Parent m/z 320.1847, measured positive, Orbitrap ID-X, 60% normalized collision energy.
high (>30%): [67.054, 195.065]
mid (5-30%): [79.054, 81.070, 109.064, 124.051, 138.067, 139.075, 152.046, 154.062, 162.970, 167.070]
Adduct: [M+H]+
Formula: C18H25NO4
Smiles: c1(OC)cc(C(=O)NCCC2=CCCCC2)cc(OC)c1OC
